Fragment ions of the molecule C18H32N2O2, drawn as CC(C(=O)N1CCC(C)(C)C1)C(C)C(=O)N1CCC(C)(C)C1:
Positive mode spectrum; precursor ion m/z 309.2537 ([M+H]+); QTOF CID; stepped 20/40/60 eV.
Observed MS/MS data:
83.086 4
126.092 9
128.071 6
182.155 3
210.150 100
Ion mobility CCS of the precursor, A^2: 179.1
